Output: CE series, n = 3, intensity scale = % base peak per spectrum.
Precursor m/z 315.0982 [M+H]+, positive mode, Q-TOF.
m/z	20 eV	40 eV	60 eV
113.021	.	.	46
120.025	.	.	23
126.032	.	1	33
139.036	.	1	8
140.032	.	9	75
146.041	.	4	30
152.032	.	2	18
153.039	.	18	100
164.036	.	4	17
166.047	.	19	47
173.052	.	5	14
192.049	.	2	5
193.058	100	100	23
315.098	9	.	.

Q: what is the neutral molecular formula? C14H16F2N2O2S
Which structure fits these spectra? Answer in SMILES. CC(C)CS(=O)(=O)Cc1ccn(-c2ccc(F)cc2F)n1
